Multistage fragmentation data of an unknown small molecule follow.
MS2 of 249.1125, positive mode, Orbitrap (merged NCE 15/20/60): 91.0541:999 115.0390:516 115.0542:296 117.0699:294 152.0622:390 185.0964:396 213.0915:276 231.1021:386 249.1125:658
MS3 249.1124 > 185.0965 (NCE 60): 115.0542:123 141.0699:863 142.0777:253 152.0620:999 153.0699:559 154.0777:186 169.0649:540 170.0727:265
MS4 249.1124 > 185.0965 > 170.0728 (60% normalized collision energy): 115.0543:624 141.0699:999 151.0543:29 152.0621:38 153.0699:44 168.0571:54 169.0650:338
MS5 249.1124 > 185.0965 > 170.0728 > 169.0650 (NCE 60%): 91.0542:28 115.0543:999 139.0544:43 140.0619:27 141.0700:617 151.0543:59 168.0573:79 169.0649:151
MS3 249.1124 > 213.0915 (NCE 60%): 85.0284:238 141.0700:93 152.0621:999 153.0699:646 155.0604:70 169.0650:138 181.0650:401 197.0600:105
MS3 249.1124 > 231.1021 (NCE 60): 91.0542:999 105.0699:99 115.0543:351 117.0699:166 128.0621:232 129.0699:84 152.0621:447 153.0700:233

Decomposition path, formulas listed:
C14H17O4+ -(CH4O3)-> C13H13O+ -(CH3)-> C12H10O+ -(H)-> C12H9O+
C14H17O4+ -(H4O2)-> C14H13O2+
C14H17O4+ -(H2O)-> C14H15O3+
adduct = [M+H]+
formula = C14H16O4
class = Kavalactones
smiles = COC1=CC(=O)OC(CCc2ccccc2)C1O
name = (+)-Dihydrokawain-5-ol
reported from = Piper methysticum, Piper majusculum and 4 more
